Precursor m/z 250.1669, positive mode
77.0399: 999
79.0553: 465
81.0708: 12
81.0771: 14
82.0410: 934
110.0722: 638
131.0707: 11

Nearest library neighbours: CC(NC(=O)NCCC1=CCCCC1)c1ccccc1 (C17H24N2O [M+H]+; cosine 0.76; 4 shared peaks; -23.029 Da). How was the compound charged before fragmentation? [M+H]+. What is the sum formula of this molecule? C12H19N5O. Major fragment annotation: 110.0722 C5H8N3+; 82.0410 C3H4N3+; 79.0553 C6H7+; 77.0399 C6H5+. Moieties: amide, primary amine. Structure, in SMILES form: n1c(CNC(=O)C2CC(N)C3CC23)cnn1CC. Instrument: Bruker timsTOF Pro 2. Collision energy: 60 eV. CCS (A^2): 165.8.
